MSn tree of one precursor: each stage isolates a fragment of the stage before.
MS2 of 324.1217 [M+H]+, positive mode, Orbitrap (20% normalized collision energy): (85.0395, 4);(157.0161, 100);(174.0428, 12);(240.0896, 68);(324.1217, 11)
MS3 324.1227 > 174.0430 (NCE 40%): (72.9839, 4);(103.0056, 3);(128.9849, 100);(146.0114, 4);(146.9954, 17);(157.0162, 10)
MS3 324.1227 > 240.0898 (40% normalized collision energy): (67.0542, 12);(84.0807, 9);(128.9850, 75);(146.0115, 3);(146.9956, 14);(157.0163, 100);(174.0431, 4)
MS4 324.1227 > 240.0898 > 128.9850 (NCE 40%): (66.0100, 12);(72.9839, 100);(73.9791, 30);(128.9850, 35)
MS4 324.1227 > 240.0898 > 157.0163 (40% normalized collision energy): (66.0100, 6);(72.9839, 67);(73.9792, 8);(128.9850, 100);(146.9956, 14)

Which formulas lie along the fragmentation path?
C14H19ClN5O2+ -(C8H10N2O)-> C6H9ClN3O+
C14H19ClN5O2+ -(C3H4N2O)-> C11H15ClN3O+ -(C7H13N)-> C4H2ClN2O+
C14H19ClN5O2+ -(C3H4N2O)-> C11H15ClN3O+ -(C5H9N)-> C6H6ClN2O+
FORMULA	C14H18ClN5O2
SMILES	CCn1ncc(Cl)c1C(=O)NC1CCCC1Oc1cn[nH]c1
